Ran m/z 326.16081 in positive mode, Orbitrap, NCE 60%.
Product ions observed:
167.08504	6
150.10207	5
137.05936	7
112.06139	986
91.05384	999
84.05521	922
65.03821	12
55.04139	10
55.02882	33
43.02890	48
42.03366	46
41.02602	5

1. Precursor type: [M+H]+
2. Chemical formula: C17H19N5O2
3. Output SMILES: COc1cc(CNc2nnn(C)n2)ccc1OCc1ccccc1
